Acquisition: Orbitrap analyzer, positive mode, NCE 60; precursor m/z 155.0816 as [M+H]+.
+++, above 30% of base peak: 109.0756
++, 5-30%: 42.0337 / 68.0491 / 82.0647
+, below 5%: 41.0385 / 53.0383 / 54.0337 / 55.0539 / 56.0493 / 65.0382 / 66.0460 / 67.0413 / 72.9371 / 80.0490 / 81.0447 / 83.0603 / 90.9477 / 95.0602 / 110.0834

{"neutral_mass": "154.0742", "fragments": "109.0756 C6H9N2+, 81.0447 C4H5N2+", "neutral_losses": "CH2O2 (formic acid (or H2O + CO)) to 109.0756, C3H6O2 (C3H6O2 (methyl acetate or propionic acid)) to 81.0447", "formula": "C7H10N2O2", "smiles": "Cc1cc(CC(=O)O)n(C)n1"}
